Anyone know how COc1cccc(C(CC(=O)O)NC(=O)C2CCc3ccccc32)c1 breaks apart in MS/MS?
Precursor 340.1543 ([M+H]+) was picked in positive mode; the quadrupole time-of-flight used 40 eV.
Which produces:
ProductMz	109.065	115.055	117.070	136.076	137.060	144.081	161.060	162.092
Relative intensity	394	87	999	210	271	153	169	155
label	C7H9O+	C9H7+	C9H9+	C8H10NO+	C8H9O2+	C10H10N+	C10H9O2+	C10H12NO+
